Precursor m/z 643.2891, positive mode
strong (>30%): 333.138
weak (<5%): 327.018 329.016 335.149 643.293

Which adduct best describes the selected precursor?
[2M+Na]+
Assigned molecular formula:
C16H20F2N2O2
Formula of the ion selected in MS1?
C32H40F4N4NaO4+
Note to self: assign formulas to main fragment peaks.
333.138 C16H20F2N2NaO2+
Sum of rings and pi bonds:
7
MS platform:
Bruker timsTOF Pro 2
CE:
20 eV
Collision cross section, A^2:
242.8
